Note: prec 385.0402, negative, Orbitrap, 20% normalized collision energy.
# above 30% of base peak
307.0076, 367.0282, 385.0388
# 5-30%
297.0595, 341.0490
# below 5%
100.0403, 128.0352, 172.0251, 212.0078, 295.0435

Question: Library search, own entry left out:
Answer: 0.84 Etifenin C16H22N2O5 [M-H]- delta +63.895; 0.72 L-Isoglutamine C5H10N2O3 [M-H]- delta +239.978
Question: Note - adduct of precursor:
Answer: [M-H]-
Question: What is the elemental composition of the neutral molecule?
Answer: C15H19BrN2O5
Question: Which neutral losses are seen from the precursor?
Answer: H2O (water) to 367.0282, CO2 (carbon dioxide) to 341.0490
Question: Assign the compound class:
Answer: Organic acids and derivatives > Carboxylic acids and derivatives > Amino acids, peptides, and analogues
Question: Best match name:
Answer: Mebrofenin
Question: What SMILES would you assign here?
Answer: Cc1cc(C)c(NC(=O)CN(CC(=O)O)CC(=O)O)c(C)c1Br
